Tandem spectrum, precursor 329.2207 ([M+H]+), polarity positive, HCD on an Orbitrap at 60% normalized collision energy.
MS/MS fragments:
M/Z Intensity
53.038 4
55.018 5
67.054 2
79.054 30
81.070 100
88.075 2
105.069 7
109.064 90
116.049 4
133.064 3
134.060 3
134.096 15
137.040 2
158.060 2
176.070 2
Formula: C20H28N2O2
Groups: amide, tertiary amine, benzene ring, morpholine
Smiles: Cc1cccc(C(CNC(=O)C2C3CCCC32)N2CCOCC2)c1
